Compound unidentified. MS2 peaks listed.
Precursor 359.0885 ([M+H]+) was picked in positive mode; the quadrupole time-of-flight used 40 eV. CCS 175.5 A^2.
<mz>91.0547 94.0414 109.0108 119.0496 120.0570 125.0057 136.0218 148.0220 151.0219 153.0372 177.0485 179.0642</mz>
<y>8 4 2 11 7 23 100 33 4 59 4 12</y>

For [M+H]+ the neutral molecule weighs 359.0885 - 1.0073 = 358.0812.
Mass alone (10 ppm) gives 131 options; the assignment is C18H18N2O2S2, error +0.7 ppm, RDBE 11.
Peak-by-peak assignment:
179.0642 C9H11N2S+, loss of C9H8O2S
153.0372 C8H9OS+, loss of C10H10N2OS
151.0219 C8H7OS+, loss of C10H12N2OS
148.0220 C8H6NS+, loss of C10H13NO2S
136.0218 C7H6NS+, loss of C11H13NO2S
125.0057 C6H5OS+, loss of C12H14N2OS
94.0414 C6H6O+, loss of C12H13N2OS2
Verdict: n1c(CN(C)C(=O)C(C)Sc2ccc(O)cc2)sc2ccccc12 (formula C18H18N2O2S2).
